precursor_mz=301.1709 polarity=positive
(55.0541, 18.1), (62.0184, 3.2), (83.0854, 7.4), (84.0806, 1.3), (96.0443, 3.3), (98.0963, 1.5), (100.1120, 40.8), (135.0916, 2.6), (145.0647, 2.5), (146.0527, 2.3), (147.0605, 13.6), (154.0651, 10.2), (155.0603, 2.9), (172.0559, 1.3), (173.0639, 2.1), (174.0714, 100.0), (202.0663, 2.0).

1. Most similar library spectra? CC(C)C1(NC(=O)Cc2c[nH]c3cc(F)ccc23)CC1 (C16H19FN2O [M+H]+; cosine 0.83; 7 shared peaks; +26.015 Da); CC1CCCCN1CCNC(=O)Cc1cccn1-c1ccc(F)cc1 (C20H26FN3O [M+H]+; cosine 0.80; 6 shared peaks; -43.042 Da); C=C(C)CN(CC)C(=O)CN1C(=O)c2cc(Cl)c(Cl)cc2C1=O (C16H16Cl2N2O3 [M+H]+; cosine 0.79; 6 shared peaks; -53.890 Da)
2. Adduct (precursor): [M+H]+
3. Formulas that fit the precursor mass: C18H21FN2O (-0.6 ppm), C20H25Cl (-2.8 ppm), C15H22F2N2O2 (-4.4 ppm); 10 CHNOPSFCl formulas within 5 ppm
4. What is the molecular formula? C18H21FN2O
5. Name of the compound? 2-[1-(4-FLUOROPHENYL)-1H-PYRROL-2-YL]-1-(3-METHYLPIPERIDIN-1-YL)ETHAN-1-ONE
6. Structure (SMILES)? CC1CCCN(C(=O)Cc2cccn2-c2ccc(F)cc2)C1
7. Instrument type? Orbitrap ID-X
8. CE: NCE 60
